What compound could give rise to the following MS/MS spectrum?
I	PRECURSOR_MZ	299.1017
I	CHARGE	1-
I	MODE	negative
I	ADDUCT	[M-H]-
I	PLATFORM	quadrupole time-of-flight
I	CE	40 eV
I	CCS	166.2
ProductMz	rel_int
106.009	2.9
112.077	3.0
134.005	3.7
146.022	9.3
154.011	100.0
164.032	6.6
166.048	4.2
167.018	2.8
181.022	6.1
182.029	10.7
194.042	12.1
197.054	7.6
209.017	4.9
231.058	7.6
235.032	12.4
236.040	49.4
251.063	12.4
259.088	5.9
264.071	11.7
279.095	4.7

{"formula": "C14H15F3N2O2", "smiles": "CN(CC(=O)Nc1ccc(F)c(F)c1F)C(=O)C1CCC1"}
